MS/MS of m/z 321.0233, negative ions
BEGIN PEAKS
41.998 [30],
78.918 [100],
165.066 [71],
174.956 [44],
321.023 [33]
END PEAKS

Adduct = [M-H]-
Neutral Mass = 322.0317
Formula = C14H15BrN2O2
Precursor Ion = C14H14BrN2O2-
Smiles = c1ccc(Br)c(C(=O)NCC(O)c2cccn2C)c1
Instrument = Orbitrap ID-X
Collision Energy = NCE 20%
